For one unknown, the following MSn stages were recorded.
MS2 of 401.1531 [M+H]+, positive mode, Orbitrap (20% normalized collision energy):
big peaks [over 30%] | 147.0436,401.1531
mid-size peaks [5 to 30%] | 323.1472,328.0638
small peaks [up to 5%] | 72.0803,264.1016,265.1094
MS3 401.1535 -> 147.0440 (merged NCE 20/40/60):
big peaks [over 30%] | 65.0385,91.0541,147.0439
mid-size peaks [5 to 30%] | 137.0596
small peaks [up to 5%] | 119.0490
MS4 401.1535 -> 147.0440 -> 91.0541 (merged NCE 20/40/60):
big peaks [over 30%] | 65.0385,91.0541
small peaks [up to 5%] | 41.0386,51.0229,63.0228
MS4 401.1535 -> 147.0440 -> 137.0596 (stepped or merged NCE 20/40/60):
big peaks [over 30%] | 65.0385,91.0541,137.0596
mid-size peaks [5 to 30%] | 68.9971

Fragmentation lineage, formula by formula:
C21H25N2O4S+ -(C12H18N2O2S)-> C9H7O2+ -(C2O2)-> C7H7+
{"formula": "C21H24N2O4S", "smiles": "C(C)N(CC)S(=O)(=O)c1ccc2c(c1)CCN2C(=O)c1ccc2c(c1)CCO2"}
